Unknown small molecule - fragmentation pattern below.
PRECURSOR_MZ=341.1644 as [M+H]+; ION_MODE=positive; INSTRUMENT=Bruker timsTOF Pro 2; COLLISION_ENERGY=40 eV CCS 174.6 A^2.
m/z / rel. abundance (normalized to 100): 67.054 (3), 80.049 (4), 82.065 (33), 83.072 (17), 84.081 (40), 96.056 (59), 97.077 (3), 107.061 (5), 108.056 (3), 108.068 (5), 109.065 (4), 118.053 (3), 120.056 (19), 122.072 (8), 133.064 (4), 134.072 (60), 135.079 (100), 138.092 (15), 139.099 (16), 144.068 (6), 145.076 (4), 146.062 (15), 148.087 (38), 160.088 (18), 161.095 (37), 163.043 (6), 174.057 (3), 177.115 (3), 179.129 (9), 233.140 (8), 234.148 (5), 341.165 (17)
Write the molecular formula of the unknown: C15H24N4O3S. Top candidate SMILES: CCCS(=O)(=O)C(C)C(=O)N1CCC(Nc2cccnn2)CC1.
